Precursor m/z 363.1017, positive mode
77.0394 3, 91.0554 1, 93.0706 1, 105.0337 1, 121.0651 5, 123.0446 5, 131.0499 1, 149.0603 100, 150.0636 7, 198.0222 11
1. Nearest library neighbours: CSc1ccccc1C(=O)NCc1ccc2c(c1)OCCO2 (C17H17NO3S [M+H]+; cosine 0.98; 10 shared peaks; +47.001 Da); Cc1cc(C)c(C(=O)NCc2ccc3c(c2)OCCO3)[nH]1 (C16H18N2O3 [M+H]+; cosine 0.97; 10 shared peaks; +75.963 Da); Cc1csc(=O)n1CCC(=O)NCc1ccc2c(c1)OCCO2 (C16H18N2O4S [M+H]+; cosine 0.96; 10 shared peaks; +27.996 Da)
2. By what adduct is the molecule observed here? [M+H]+
3. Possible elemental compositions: C17H18N2O5S (+2.2 ppm), C12H25Cl2N2O4P (+4.2 ppm), C11H18ClF3N4O4 (-6.7 ppm), C8H17F3N8OS2 (+7.0 ppm); 122 CHNOPSFCl formulas within 10 ppm
4. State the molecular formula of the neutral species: C17H18N2O5S
5. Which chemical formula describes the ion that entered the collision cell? C17H19N2O5S+
6. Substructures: amide; sulfonamide; benzene ring
7. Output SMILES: Cc1ccc(S(N)(=O)=O)cc1C(=O)NCc1ccc2c(c1)OCCO2
8. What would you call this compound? N-[(2,3-dihydro-1,4-benzodioxin-6-yl)methyl]-2-methyl-5-sulfamoylbenzamide
9. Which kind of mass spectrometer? Bruker timsTOF Pro 2
10. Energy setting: 40 eV
11. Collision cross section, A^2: 191.2
